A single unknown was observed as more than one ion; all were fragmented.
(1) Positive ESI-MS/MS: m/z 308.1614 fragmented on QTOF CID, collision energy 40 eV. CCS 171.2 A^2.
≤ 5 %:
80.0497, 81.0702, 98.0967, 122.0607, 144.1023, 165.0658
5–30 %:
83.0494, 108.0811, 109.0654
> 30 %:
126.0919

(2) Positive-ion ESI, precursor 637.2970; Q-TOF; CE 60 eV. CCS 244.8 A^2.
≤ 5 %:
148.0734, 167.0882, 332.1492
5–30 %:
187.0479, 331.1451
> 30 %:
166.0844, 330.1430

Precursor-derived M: 307.1541 from 308.1614 as [M+H]+; 307.1539 from 637.2970 as [2M+Na]+.
- What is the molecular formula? C15H21N3O4
- Main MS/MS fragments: from the [M+H]+ precursor, 126.0919 C7H12NO+; 109.0654 C7H9O+; 108.0811 C7H10N+; 83.0494 C5H7O+; 81.0702 C6H9+
- 2D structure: O=C(O)CC1CCCN(C(=O)NCc2cc(C3CC3)no2)C1
